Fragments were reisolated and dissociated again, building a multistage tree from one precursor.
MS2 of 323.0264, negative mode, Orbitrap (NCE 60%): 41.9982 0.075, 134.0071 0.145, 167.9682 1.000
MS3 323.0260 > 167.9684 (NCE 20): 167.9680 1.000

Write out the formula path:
C14H12ClN2O3S- -(C7H9NO3)-> C7H3ClNS-
Selected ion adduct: [M-H]-. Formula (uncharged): C14H13ClN2O3S. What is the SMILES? O=C(O)C1CCCCN1C(=O)c1sc2ncccc2c1Cl.
